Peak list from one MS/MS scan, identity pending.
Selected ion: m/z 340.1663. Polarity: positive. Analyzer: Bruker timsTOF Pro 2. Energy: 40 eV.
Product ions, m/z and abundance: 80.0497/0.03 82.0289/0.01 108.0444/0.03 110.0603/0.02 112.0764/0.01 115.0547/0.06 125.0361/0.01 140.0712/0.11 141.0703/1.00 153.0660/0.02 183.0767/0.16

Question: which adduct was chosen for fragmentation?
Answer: [M+H]+
Question: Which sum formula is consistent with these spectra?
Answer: C19H21N3O3
Question: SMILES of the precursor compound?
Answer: COCCn1cc(CNCc2cccc3ccccc23)c(=O)[nH]c1=O
